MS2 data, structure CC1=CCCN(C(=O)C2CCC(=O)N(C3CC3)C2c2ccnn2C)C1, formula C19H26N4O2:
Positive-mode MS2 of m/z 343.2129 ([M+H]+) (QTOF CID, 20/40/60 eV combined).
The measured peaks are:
MAJOR (above 30% of base peak):
81.070 [C6H9+]; 124.076 [C7H10NO+]; 343.213 [C19H27N4O2+]
MODERATE (5-30%):
79.054 [C6H7+]; 83.060 [C4H7N2+]; 96.081 [C6H10N+]; 147.056 [C8H7N2O+]; 150.103 [C8H12N3+]; 161.071 [C9H9N2O+]; 164.071 [C9H10NO2+]; 189.067 [C10H9N2O2+]; 246.124 [C13H16N3O2+]; 286.155 [C16H20N3O2+]
MINOR (below 5%):
98.096 [C6H12N+]
